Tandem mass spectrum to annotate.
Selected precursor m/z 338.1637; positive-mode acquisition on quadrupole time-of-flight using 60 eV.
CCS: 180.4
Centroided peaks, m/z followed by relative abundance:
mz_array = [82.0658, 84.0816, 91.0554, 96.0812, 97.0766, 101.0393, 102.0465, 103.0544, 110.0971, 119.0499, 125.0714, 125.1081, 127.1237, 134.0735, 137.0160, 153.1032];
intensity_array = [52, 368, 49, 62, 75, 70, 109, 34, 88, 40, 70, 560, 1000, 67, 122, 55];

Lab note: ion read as [M+H]+, so M = 338.1637 - 1.0073 = 337.1564 Da.
formula_candidates=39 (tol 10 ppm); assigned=C17H24ClN3O2; error=+2.1 ppm; rdbe=7
Taking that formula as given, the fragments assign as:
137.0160 C8H6Cl+, loss of C9H19N3O2
127.1237 C7H15N2+, loss of C10H10ClNO2
125.1081 C7H13N2+, loss of C10H12ClNO2
110.0971 C7H12N+, loss of C10H13ClN2O2
102.0465 C8H6+, loss of C9H19ClN3O2
97.0766 C5H9N2+, loss of C12H16ClNO2
84.0816 C5H10N+, loss of C12H15ClN2O2
Annotation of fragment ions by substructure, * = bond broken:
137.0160 *CC(*)c1ccc(Cl)cc1
127.1237 *N1CCN2CCCC2C1
125.1081 *N1CCN2CCCC2C1
110.0971 *CCN1CCCC1C*
The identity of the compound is COCC(NC(=O)N1CCN2CCCC2C1)c1ccc(Cl)cc1, formula C17H24ClN3O2.
